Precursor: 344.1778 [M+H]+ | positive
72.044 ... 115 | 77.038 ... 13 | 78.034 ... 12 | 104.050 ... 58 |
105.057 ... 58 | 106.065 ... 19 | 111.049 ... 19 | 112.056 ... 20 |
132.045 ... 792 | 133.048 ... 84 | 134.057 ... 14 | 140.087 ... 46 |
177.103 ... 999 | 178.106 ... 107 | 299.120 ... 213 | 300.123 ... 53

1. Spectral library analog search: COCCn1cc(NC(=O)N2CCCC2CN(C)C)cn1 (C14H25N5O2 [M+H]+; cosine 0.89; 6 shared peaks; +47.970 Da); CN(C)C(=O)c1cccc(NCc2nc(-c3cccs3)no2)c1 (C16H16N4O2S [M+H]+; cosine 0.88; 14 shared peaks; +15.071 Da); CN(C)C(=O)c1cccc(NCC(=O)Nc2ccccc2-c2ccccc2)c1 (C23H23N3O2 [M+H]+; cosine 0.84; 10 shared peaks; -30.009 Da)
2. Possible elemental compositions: C21H26ClNO (+0.7 ppm), C19H22FN3O2 (+2.7 ppm), C22H21N3O (+6.0 ppm), C14H25N5O3S (+7.9 ppm); 44 CHNOPSFCl formulas within 10 ppm
3. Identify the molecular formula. C19H22FN3O2
4. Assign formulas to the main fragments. 299.120 C17H16FN2O2+, 140.087 C8H11FN+, 105.057 C7H7N+, 104.050 C7H6N+, 72.044 C3H6NO+
5. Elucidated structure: c1cc(NCC(=O)N(CC)c2ccc(F)cc2)ccc1C(=O)N(C)C
6. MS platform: Bruker timsTOF Pro 2
7. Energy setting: 40 eV
8. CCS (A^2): 192.1
